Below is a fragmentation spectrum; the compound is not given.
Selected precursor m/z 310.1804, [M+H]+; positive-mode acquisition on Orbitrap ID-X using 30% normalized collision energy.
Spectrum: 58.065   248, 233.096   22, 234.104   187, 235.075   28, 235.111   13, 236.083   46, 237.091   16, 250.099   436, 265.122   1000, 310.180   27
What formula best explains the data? C20H23NO2
SMILES: COc1cc(CCN(C)C)c2ccc3ccccc3c2c1OC
What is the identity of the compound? Atherosperminine
